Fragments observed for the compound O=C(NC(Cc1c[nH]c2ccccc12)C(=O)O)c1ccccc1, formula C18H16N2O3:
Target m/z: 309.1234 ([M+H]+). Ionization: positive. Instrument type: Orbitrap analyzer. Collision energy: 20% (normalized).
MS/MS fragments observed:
105.033		100 C7H5O+
263.118		74 C17H15N2O+
159.092		62 C10H11N2+
130.065		18 C9H8N+
188.071		16 C11H10NO2+
291.113		3 C18H15N2O2+
309.123		2 C18H17N2O3+
